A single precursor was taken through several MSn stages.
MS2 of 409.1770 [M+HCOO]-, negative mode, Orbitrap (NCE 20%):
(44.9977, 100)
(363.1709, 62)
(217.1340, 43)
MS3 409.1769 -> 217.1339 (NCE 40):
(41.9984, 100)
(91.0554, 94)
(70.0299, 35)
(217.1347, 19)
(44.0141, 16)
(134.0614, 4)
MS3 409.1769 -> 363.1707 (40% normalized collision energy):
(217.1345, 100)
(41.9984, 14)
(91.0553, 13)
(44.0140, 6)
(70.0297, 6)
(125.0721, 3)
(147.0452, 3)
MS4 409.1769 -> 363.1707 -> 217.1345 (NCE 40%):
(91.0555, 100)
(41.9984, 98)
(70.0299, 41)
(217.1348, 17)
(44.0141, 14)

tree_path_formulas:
C23H25N2O5- -(C10H8O4)-> C13H17N2O-
C23H25N2O5- -(CH2O2)-> C22H23N2O3- -(C9H6O2)-> C13H17N2O-
1. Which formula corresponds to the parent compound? C22H24N2O3
2. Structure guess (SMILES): Cc1ccccc1C(=O)NC1CCN(C(=O)C2COc3ccccc32)CC1
